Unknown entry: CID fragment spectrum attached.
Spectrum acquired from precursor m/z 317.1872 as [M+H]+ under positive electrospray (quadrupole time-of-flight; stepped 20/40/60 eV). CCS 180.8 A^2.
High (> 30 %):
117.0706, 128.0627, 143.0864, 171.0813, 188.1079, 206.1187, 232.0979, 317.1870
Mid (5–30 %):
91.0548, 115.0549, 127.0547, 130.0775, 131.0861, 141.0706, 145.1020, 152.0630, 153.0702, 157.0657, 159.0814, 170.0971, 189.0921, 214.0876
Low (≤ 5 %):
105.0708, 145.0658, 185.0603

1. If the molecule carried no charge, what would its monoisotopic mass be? 316.1787
2. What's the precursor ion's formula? C18H25N2O3+
3. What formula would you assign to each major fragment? 232.0979 C13H14NO3+; 206.1187 C12H16NO2+; 188.1079 C12H14NO+; 171.0813 C12H11O+; 145.1020 C11H13+; 143.0864 C11H11+; 128.0627 C10H8+; 117.0706 C9H9+
4. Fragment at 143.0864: C11H11+
5. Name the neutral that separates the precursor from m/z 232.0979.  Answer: C5H11N
6. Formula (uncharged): C18H24N2O3
7. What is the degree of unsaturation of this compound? 8
8. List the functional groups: carboxylic acid; urea; benzene ring; piperidine
9. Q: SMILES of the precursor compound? CC1CC1CNC(=O)N1CCC(c2ccccc2C(=O)O)CC1
